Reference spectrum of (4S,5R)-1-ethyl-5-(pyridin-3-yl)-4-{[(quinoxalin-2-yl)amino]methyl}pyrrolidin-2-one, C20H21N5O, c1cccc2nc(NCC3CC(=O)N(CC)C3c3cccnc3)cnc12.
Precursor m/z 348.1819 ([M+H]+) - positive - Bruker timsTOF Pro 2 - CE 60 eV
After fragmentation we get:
**MAJOR (>30%)** 118.066 [C8H8N+] / 129.045 [C8H5N2+] / 158.072 [C9H8N3+]
**MODERATE (5-30%)** 102.035 [C7H4N+] / 117.058 [C8H7N+] / 130.066 [C9H8N+] / 131.062 [C8H7N2+]
Ion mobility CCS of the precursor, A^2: 182.9
